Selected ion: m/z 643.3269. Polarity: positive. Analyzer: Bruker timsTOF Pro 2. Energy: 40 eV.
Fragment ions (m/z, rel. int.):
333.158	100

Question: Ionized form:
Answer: [2M+Na]+
Question: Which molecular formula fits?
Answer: C19H22N2O2
Question: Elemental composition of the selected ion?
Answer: C38H44N4NaO4+
